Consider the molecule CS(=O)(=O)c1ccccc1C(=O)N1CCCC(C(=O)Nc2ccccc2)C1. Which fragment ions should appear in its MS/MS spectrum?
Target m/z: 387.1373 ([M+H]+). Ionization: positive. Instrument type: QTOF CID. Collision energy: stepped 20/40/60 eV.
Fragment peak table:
s (> 30 %): 183.012 [C8H7O3S+]
m (5–30 %): 185.009 294.080 [C14H16NO4S+] 387.138 [C20H23N2O4S+]
w (≤ 5 %): 104.026 [C7H4O+] 109.029 151.993 [C7H4O2S+] 187.123 [C12H15N2+] 266.085 [C13H16NO3S+]
Ion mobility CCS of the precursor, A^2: 184.6
